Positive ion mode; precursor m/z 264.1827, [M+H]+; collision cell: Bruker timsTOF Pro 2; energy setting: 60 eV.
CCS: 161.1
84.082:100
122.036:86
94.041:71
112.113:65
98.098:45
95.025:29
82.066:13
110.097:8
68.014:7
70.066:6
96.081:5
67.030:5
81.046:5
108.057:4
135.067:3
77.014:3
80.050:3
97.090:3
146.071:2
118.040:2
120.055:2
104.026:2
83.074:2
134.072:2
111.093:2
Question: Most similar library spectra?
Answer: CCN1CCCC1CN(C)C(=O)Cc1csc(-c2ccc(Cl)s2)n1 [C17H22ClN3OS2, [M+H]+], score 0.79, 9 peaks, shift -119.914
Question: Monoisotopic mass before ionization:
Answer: 263.1746
Question: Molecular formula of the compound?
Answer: C13H21N5O
Question: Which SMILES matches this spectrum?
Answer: CCN1CCCC1CN(C)C(=O)c1cncnc1N
